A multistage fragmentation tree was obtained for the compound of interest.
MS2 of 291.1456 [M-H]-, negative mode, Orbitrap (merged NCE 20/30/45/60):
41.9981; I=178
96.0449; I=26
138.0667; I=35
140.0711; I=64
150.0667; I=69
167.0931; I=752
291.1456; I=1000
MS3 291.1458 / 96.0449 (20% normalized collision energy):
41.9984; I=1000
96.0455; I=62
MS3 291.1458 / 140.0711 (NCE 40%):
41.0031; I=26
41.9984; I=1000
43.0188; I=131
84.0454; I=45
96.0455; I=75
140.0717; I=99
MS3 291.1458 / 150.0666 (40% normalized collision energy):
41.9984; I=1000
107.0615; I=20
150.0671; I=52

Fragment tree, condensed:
C14H19N4O3-, minus C9H13N3O2 gives C5H6NO-
C14H19N4O3-, minus C7H9N3O gives C7H10NO2-
C14H19N4O3-, minus C7H11NO2 gives C7H8N3O-
What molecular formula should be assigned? C14H20N4O3
Deduced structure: O=C(C1CC2CCC1O2)N1CCC(c2n[nH]c(=O)[nH]2)CC1
